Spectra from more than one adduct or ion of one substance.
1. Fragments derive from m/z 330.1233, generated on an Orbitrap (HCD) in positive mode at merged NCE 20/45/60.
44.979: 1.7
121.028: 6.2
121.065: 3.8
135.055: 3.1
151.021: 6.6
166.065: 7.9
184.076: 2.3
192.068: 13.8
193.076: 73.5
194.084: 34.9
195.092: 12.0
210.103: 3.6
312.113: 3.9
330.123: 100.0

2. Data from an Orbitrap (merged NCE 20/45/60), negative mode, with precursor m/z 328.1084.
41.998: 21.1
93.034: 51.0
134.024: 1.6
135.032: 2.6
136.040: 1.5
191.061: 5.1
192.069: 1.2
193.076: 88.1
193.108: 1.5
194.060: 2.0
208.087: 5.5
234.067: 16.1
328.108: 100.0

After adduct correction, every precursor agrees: 329.1160 from 330.1233 as [M+H]+, 329.1157 from 328.1084 as [M-H]-.
{"formula": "C20H15N3O2", "fragments": "from the [M-H]- precursor, 234.067 C14H8N3O-; 208.087 C13H10N3-; 193.076 C13H9N2-; 93.034 C6H5O-; 41.998 CNO-", "smiles": "c12ccccc1c(NNC(=O)c1ccc(O)cc1)c1ccccc1n2", "name": "N'-(acridin-9-yl)-4-hydroxybenzohydrazide"}
